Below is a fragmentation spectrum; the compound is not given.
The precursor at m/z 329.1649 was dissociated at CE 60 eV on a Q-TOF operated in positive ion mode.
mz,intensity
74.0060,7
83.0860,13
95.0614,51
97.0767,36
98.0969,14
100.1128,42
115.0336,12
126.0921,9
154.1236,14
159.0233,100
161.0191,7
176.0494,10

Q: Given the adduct [M+H]+, what is the neutral mass? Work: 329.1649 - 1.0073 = 328.1576 Da.
Of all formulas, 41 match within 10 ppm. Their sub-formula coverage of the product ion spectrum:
C22H20N2O +0.2 ppm, 92%
C14H21F5N2O +0.7 ppm, 92%
C14H24N4O3S +2.2 ppm, 98%
C14H24N4O3S explains m/z 115.0336 as C4H7N2S+, a fragment for which C22H20N2O has no subformula.
Assigned: C14H24N4O3S; ppm error +2.2; rings + double bonds 5.
Product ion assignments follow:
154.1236 C9H16NO+, loss of C5H9N3O2S
126.0921 C7H12NO+, loss of C7H13N3O2S
115.0336 C4H7N2S+, loss of C10H18N2O3
100.1128 C6H14N+, loss of C8H11N3O3S
98.0969 C6H12N+, loss of C8H13N3O3S
97.0767 C5H9N2+, loss of C9H16N2O3S
95.0614 C5H7N2+, loss of C9H18N2O3S
83.0860 C6H11+, loss of C8H14N4O3S
74.0060 C2H4NS+, loss of C12H21N3O3
For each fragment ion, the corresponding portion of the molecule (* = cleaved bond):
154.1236 *CCC(=O)N1CCCC(C)C1
126.0921 *C(=O)N1CCCC(C)C1
100.1128 *N1CCCC(C)C1
98.0969 *N1CCCC(C)C1
Answer: C14H24N4O3S, O=S(=O)(NCCC(=O)N1CCCC(C)C1)c1cn(C)c(C)n1
Isomers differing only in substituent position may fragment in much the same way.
